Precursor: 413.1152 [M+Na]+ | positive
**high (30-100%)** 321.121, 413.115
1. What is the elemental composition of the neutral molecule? C19H22N2O5S
2. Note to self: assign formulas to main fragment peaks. 321.121 C17H18N2NaO3+
3. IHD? 10
4. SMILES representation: C1CN(c2ccc(OC)c(NC(=O)c3ccccc3OCC)c2)S(=O)(=O)C1
5. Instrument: Orbitrap ID-X
6. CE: NCE 45
